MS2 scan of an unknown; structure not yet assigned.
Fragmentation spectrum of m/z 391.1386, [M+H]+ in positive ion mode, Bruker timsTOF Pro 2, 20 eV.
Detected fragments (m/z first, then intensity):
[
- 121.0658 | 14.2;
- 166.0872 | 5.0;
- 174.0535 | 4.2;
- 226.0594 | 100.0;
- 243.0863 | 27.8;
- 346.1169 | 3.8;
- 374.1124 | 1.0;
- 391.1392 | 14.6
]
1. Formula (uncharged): C19H17F3N4O2
2. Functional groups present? amide, methoxy, benzene ring, trifluoromethyl
3. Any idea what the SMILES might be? COc1ccccc1CC(=O)NC(c1cccc(C(F)(F)F)c1)c1nnc[nH]1
